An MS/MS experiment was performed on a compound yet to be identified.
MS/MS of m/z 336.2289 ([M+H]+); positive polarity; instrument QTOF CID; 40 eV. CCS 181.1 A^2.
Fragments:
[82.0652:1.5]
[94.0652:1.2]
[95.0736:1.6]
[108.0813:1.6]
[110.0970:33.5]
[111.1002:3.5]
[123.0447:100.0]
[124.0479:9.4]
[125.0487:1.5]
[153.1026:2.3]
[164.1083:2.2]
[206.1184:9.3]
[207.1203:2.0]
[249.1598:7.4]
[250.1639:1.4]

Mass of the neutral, [M+H]+ basis: 336.2289 - 1.0073 = 335.2216 Da
There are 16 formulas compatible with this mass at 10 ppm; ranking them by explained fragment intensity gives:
C11H29N9OS +0.1 ppm, 90%
C18H29N3O3 +2.2 ppm, 90%
C13H30ClN7O +4.7 ppm, 87%
Equal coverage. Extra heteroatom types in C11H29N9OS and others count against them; C18H29N3O3 stands (+2.2 ppm, RDBE 6).
Fragment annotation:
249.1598 C14H21N2O2+, loss of morpholine (C4H9NO)
206.1184 C12H16NO2+, loss of C6H14N2O
123.0447 C7H7O2+, loss of C11H23N3O
110.0970 C7H12N+, loss of C11H18N2O3
Compound: 3,5-dimethyl-N-{[1-methyl-4-(morpholin-4-yl)piperidin-4-yl]methyl}furan-2-carboxamide. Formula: C18H29N3O3. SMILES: Cc1cc(C)c(C(=O)NCC2(N3CCOCC3)CCN(C)CC2)o1.
